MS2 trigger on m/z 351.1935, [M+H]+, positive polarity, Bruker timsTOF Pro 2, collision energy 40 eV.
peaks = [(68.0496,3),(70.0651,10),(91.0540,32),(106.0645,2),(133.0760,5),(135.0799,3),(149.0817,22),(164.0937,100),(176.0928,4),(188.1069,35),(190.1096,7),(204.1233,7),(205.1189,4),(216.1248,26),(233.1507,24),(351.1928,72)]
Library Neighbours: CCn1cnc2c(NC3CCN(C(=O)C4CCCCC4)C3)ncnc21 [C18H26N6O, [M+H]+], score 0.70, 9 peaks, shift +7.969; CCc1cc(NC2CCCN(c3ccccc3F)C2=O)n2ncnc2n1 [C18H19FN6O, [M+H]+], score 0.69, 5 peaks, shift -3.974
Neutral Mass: 350.1855
Candidate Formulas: C19H22N6O (+2.0 ppm), C19H30N2S2 (+3.4 ppm), C21H28F2S (-5.0 ppm); 42 CHNOPSFCl formulas within 10 ppm
Formula: C19H22N6O
Precursor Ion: C19H23N6O+
Fragments: 233.1507 C11H17N6+, 216.1248 C11H14N5+, 188.1069 C12H14NO+, 164.0937 C7H10N5+, 91.0540 C7H7+
Groups: amide; benzene ring; pyrrolidine
Smiles: CCc1nnc2ccc(NC3CCN(C(=O)Cc4ccccc4)C3)nn12
